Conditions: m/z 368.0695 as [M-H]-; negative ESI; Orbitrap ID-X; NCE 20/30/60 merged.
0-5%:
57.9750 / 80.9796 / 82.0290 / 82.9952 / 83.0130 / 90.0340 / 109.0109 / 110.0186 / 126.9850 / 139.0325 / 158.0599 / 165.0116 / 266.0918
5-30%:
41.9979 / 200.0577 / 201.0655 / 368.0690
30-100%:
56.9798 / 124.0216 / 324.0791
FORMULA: C18H15N3O4S
FRAGMENTS: 324.0791 C17H14N3O2S-; 201.0655 C11H9N2O2-; 200.0577 C11H8N2O2-; 139.0325 C6H7N2S-; 124.0216 C6H6NS-; 41.9979 CNO-
NEUTRAL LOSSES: CO2 (carbon dioxide) to 324.0791
DIAGNOSTIC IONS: 41.9979 = cyanate
SMILES: CC(=NNC(=O)c1c(-c2ccccc2)noc1C)c1ccc(C(=O)O)s1
